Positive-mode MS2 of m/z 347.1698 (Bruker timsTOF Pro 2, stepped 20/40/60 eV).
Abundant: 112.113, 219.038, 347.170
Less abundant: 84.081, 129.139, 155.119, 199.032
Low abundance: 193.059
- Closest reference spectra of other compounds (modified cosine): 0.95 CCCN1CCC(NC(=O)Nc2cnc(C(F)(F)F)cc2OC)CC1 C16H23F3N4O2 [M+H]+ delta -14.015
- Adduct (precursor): [M+H]+
- What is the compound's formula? C15H21F3N4O2
- Formula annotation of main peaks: 219.038 C8H6F3N2O2+, 129.139 C7H17N2+, 112.113 C7H14N+
- Compound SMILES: CCN1CCC(NC(=O)Nc2cnc(C(F)(F)F)cc2OC)CC1
